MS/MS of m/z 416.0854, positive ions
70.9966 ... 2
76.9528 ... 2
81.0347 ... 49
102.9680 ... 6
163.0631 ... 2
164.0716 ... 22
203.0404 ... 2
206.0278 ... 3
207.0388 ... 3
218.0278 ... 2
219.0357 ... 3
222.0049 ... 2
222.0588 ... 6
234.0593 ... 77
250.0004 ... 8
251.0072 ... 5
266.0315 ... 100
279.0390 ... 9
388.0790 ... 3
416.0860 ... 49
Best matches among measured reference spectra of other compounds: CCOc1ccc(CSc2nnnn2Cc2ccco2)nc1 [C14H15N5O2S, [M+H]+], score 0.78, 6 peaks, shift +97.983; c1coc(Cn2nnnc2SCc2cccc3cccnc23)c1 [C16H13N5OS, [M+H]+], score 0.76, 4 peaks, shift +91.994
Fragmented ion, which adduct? [M+H]+
Neutral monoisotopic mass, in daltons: 415.0773
Formula: C18H17N5O3S2
Which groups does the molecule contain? methoxy, thioether, benzene ring, furan, thiazole
Give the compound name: 5-({[2-(3,4-dimethoxyphenyl)-1,3-thiazol-4-yl]methyl}sulfanyl)-1-[(furan-2-yl)methyl]-1H-1,2,3,4-tetrazole
Elucidated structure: COc1ccc(-c2nc(CSc3nnnn3Cc3ccco3)cs2)cc1OC
Instrument: Bruker timsTOF Pro 2
Which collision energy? stepped 20/40/60 eV
CCS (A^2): 195.7
